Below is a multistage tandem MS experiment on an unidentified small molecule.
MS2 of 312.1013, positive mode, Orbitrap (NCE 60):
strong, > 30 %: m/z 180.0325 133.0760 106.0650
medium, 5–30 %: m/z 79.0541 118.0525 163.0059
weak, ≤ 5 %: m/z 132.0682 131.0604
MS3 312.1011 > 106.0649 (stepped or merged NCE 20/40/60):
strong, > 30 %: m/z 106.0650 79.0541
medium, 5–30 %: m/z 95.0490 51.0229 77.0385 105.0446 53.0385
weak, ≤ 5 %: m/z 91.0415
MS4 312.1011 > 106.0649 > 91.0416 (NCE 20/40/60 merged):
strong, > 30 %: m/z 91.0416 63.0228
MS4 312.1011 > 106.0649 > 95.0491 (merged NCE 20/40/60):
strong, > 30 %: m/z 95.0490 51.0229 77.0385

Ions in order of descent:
C16H15ClN5+ -(C9H7ClN4)-> C7H8N+ -(CH3)-> C6H5N+
Adduct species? [M+H]+
Formula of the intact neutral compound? C16H14ClN5
Annotated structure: Clc1ccc2ncnc(N3C4CCC3c3cn[nH]c3C4)c2c1
